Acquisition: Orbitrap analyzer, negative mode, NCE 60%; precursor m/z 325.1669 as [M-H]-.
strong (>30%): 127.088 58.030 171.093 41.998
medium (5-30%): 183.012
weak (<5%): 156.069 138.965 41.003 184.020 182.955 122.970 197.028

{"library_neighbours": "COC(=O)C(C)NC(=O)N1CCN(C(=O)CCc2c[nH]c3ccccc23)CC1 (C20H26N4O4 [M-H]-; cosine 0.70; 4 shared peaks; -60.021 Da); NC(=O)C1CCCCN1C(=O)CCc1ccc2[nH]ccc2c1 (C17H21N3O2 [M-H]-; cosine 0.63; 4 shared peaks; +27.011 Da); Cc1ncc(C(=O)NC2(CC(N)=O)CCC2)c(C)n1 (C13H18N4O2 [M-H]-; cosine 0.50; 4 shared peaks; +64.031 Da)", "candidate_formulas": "C18H22N4O2 (-0.3 ppm), C18H30OS2 (+1.1 ppm), C17H26O6 (+3.8 ppm); 17 CHNOPSFCl formulas within 5 ppm", "formula": "C18H22N4O2", "fragments": "171.093 C11H11N2-; 127.088 C6H11N2O-; 58.030 C2H4NO-", "smiles": "NC(=O)C1CCCN(C(=O)Nc2cc(CC)nc3ccccc23)C1"}
